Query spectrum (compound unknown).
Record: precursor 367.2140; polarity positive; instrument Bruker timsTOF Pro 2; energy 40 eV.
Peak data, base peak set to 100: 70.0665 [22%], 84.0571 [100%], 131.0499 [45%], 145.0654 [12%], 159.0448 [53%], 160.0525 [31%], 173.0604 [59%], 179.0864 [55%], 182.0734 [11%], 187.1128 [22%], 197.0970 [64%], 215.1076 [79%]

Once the [M+H]+ adduct is accounted for, M = 367.2140 - 1.0073 = 366.2067 Da.
10 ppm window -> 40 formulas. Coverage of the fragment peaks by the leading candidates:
C18H27FN4O3 0.0 ppm, 75%
C19H31N2O3P -1.4 ppm, 73%
C21H26N4O2 +3.1 ppm, 96%
C18H30N4O2S -6.1 ppm, 73%
Taking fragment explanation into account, C21H26N4O2 ranks highest (+3.1 ppm; RDBE 11).
Fragment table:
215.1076 C14H15O2+, loss of C7H12N4
197.0970 C14H13O+, loss of C7H14N4O
179.0864 C14H11+, loss of C7H16N4O2
173.0604 C11H9O2+, loss of C10H18N4
159.0448 C10H7O2+, loss of C11H20N4
131.0499 C9H7O+, loss of C12H20N4O
84.0571 C3H6N3+, loss of C18H21NO2
Answer: C21H26N4O2, Cn1cnnc1C1CCCN1C(=O)C1CC12CC(C)(C)Oc1ccccc12
